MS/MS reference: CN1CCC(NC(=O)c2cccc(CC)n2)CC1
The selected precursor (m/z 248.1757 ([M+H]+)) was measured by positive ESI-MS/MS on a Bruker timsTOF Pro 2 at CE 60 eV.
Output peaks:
[79.0549,100] [C6H7+] [77.0394,80] [C6H5+] [98.0971,46] [C6H12N+] [106.0657,42] [C7H8N+] [70.0659,41] [C4H8N+] [96.0816,20] [C6H10N+] [82.0660,19] [C5H8N+] [83.0735,10] [C5H9N+] [141.1029,9] [C7H13N2O+] [80.0503,8] [C5H6N+] [93.0576,8] [C6H7N+] [68.0503,7] [C4H6N+] [81.0574,7] [C5H7N+] [118.0531,6] [C7H6N2+] [108.0817,4] [C7H10N+] [94.0652,4] [C6H8N+] [133.0769,3] [C8H9N2+] [78.0348,2] [C5H4N+]
